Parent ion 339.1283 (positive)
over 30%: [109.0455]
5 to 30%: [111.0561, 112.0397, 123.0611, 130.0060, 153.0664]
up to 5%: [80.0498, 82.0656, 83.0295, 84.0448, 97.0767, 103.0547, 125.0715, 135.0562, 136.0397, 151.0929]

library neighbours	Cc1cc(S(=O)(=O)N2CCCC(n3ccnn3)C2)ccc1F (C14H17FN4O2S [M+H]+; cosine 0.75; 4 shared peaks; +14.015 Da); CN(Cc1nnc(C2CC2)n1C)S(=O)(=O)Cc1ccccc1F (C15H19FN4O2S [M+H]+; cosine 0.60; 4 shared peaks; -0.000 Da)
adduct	[M+H]+
formula	C17H20ClFN2O2
fragments	153.0664 C7H9N2O2+, 123.0611 C8H8F+, 109.0455 C7H6F+
diagnostic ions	109.0455 = fluorobenzyl
rdbe	8
smiles	Cc1noc(Cl)c1CCC(=O)NCC(C)(C)c1ccc(F)cc1
instrument	Bruker timsTOF Pro 2
collision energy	40 eV
ccs	166.7
